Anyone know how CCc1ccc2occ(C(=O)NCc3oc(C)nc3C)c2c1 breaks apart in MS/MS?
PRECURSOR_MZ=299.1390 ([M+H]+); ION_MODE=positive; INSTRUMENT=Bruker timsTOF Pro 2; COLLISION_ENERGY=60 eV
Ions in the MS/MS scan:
173.0601 95 C11H9O2+
172.0763 5 C11H10NO+
158.0367 17 C10H6O2+
144.0446 2 C9H6NO+
130.0416 97 C9H6O+
127.0543 2 C10H7+
117.0702 21 C9H9+
115.0547 100 C9H7+
102.0468 48 C8H6+
91.0546 56 C7H7+
89.0395 3 C7H5+
76.0315 3
